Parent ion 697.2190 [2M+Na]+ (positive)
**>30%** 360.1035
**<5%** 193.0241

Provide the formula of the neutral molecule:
C20H19NO2S
Determine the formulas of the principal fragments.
360.1035 C20H19NNaO2S+
Which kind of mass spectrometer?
Bruker timsTOF Pro 2
Collision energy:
40 eV
CCS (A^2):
258.8
